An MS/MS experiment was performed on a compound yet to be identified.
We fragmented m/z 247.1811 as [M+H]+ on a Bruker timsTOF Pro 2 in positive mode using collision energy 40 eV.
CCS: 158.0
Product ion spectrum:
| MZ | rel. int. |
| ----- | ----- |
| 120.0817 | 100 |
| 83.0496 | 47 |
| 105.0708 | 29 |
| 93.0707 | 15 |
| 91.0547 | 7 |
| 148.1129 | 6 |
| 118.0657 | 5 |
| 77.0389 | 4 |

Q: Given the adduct [M+H]+, what is the neutral mass? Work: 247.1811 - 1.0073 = 246.1738 Da.
Formula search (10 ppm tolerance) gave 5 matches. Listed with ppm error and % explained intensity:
C12H23FN2O2 -2.2 ppm, 22%
C15H22N2O +2.5 ppm, 100%
C13H27O2P -4.2 ppm, 22%
C14H27ClO -5.0 ppm, 0%
C8H19FN8 +8.7 ppm, 10%
The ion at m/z 120.0817 discriminates the candidates: C15H22N2O gives C8H10N+, while C13H27O2P offers no subformula.
We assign C15H22N2O, which fits the MS/MS peaks best (+2.5 ppm; RDBE = 6).
Interpretation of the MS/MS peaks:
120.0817 C8H10N+, loss of C7H13NO
105.0708 C8H9+, loss of C7H14N2O
93.0707 C7H9+, loss of C8H14N2O
91.0547 C7H7+, loss of C8H16N2O; benzyl/tropylium
83.0496 C5H7O+, loss of C10H16N2
Bond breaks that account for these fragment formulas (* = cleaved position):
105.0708 *Cc1ccccc1C*
83.0496 *C(=O)C1CC1C
These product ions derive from CC1CC1C(=O)NCc1ccccc1CN(C)C, molecular formula C15H22N2O.
